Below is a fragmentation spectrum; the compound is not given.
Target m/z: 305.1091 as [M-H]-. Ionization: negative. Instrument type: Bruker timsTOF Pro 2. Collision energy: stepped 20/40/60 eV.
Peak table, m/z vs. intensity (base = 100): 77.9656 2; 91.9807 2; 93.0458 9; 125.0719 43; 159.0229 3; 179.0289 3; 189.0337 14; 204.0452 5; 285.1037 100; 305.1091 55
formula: C11H19FN4O3S
smiles: COCCn1cc(S(=O)(=O)NCC2CC(F)CN2)cn1
